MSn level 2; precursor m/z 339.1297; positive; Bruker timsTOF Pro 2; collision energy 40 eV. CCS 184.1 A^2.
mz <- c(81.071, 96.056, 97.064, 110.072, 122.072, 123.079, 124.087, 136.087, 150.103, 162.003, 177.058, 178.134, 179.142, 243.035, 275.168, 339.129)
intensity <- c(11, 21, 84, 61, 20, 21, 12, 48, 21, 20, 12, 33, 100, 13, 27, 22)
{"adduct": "[M+H]+", "formula": "C15H19FN4O2S", "smiles": "O=S(=O)(Nc1cc(C2CCCCCC2)[nH]n1)c1cncc(F)c1"}
